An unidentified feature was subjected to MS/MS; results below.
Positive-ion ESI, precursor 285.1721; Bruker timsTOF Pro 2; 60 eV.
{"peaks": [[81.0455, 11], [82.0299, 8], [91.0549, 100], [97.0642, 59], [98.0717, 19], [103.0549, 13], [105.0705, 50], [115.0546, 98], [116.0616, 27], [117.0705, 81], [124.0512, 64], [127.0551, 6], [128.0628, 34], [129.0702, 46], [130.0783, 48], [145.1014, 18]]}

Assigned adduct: [M+H]+. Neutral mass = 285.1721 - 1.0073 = 284.1648 Da.
10 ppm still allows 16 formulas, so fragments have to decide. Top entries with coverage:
C13H21FN4O2 -0.1 ppm, 74%
C14H25N2O2P -1.9 ppm, 53%
C16H20N4O +3.9 ppm, 96%
C13H24N4OS -7.9 ppm, 69%
C9H17FN10 +9.3 ppm, 85%
The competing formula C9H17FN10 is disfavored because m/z 82.0299, explained by C16H20N4O as C4H4NO+, is not a subformula ion of it.
Top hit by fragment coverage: C16H20N4O [+3.9 ppm, RDBE 9]
Explaining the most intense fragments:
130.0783 C10H10+, loss of C6H11N4O
124.0512 C5H6N3O+, loss of C11H15N
117.0705 C9H9+, loss of C7H12N4O
115.0546 C9H7+, loss of C7H14N4O
105.0705 C8H9+, loss of C8H12N4O
97.0642 C6H9O+, loss of C10H12N4
91.0549 C7H7+, loss of C9H14N4O; benzyl/tropylium
Substructure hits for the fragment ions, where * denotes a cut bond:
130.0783 *C1CCCc2ccccc21
124.0512 *C(=O)c1cnn(C)c1N
117.0705 *CCCc1ccccc1*
115.0546 *CCCc1ccccc1*
Best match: 5-amino-1-methyl-N-[(1,2,3,4-tetrahydronaphthalen-1-yl)methyl]-1H-pyrazole-4-carboxamide (C16H20N4O), SMILES Cn1ncc(C(=O)NCC2CCCc3ccccc32)c1N
